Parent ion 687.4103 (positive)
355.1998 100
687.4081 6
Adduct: [2M+Na]+
Formula: C19H28N2O3
Fragments: 355.1998 C19H28N2NaO3+
Rdbe: 7
Instrument: Bruker timsTOF Pro 2
Collision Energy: 20 eV
Ccs: 275.7
